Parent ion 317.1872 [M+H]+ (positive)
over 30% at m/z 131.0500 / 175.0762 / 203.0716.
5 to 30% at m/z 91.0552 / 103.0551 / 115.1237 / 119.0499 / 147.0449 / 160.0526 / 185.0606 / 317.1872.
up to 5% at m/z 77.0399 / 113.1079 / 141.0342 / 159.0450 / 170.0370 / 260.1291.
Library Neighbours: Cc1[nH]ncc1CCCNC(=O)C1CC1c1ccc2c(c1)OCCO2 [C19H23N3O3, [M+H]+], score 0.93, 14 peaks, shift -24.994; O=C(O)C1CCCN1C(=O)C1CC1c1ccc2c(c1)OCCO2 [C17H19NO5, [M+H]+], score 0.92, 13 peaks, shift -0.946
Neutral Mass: 316.1787
Candidate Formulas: C10H26ClFN6O2 (+3.0 ppm), C18H24N2O3 (+3.9 ppm), C11H21FN8O2 (+8.8 ppm); 26 CHNOPSFCl formulas within 10 ppm
Formula: C18H24N2O3
Groups: amide, secondary amine, benzene ring, piperazine
Smiles: CC1CN(C(=O)C2CC2c2ccc3c(c2)OCCO3)CC(C)N1
Instrument: Bruker timsTOF Pro 2
Collision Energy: stepped 20/40/60 eV
